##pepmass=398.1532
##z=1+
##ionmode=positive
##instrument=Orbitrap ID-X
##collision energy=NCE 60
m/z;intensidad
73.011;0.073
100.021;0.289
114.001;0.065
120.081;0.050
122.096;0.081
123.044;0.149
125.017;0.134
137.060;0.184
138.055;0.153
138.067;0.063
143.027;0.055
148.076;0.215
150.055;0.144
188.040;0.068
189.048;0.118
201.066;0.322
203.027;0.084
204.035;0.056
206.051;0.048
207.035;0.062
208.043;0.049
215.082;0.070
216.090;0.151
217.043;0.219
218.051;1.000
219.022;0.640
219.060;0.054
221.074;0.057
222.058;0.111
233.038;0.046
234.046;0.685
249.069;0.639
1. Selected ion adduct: [M+H]+
2. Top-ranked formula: C21H23N3O3S
3. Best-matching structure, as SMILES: O(C)c1ccc(OC)cc1Nc1nc(CC(=O)Nc2cccc(C)c2C)cs1
